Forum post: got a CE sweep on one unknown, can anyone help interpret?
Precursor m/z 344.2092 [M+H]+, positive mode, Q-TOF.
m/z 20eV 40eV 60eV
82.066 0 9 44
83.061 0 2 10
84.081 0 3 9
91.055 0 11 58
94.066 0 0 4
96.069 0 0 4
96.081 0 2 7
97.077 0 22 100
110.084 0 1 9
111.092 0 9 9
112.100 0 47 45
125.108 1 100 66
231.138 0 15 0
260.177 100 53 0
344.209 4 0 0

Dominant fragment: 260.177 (C15H22N3O+) at low energy, 97.077 (C5H9N2+) at high energy.
Question: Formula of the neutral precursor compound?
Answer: C18H25N5O2
Question: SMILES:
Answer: Cc1noc(C(C)N2CCN(CC(=O)NCc3ccccc3)CC2)n1
